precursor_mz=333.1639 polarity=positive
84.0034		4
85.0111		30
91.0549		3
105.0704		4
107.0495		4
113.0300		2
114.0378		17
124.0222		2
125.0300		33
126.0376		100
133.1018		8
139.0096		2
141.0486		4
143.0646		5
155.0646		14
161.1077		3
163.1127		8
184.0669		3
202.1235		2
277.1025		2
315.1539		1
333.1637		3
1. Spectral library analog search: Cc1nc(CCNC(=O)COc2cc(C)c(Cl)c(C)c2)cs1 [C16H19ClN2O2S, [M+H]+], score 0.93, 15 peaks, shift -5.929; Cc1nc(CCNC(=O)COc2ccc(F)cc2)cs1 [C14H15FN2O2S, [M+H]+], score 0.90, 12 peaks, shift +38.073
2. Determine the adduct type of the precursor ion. [M+H]+
3. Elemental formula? C18H24N2O2S
4. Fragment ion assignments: 163.1127 C11H15O+, 155.0646 C7H11N2S+, 126.0376 C6H8NS+, 125.0300 C6H7NS+, 114.0378 C5H8NS+
5. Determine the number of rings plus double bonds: 8
6. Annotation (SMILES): Cc1nc(CCNC(=O)COc2ccc(C(C)(C)C)cc2)cs1
7. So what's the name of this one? 2-(4-tert-butylphenoxy)-N-[2-(2-methyl-1,3-thiazol-4-yl)ethyl]acetamide
8. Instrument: Bruker timsTOF Pro 2
9. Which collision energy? 40 eV
10. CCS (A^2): 191.8
